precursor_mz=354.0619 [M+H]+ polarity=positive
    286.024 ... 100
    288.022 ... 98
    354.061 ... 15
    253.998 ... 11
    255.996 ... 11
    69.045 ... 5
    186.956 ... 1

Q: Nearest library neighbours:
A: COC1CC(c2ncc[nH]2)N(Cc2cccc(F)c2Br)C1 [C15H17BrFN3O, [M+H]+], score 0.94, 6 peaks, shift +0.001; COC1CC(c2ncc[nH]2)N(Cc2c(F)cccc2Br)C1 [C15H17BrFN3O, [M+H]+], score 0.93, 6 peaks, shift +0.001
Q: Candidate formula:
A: C15H17BrFN3O
Q: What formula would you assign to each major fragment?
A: 286.024 C12H14BrFNO+; 253.998 C11H10BrFN+; 69.045 C3H5N2+
Q: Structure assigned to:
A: 2-[(2S,4R)-1-[(3-bromo-2-fluorophenyl)methyl]-4-methoxypyrrolidin-2-yl]-1H-imidazole
Q: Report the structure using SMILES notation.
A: COC1CC(c2ncc[nH]2)N(Cc2cccc(Br)c2F)C1
Q: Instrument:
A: Bruker timsTOF Pro 2
Q: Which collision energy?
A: 20 eV
Q: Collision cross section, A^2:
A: 167.6
